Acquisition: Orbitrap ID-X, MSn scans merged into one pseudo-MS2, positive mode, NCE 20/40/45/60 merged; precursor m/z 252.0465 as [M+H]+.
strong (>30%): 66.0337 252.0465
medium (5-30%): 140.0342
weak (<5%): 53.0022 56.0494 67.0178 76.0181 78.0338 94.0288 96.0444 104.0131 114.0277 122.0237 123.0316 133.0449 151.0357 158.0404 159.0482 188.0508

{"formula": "C12H7F2NO3", "smiles": "O=C(O)c1ccnc(Oc2ccc(F)cc2F)c1"}
